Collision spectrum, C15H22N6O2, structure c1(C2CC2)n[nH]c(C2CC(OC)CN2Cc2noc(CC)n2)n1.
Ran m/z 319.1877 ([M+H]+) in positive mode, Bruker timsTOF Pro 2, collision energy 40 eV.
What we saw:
221.141 879 C11H17N4O+
210.125 289 C10H16N3O2+
189.114 657 C10H13N4+
178.098 94 C9H12N3O+
162.104 178 C9H12N3+
160.088 999 C9H10N3+
136.088 949 C7H10N3+
133.077 96 C8H9N2+
122.072 826 C6H8N3+
112.076 215 C6H10NO+
110.072 246 C5H8N3+
95.061 141 C5H7N2+
86.061 576 C4H8NO+
80.050 137 C5H6N+
CCS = 176.3
